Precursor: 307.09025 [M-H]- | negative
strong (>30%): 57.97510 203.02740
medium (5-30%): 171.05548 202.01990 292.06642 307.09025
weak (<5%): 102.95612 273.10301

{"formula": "C18H16N2OS", "precursor_ion": "C18H15N2OS-", "groups": "thioether, benzene ring, pyrimidine", "smiles": "CC(Sc1nc(=O)cc(-c2ccccc2)[nH]1)c1ccccc1", "instrument": "Orbitrap ID-X", "collision_energy": "30% (normalized)"}
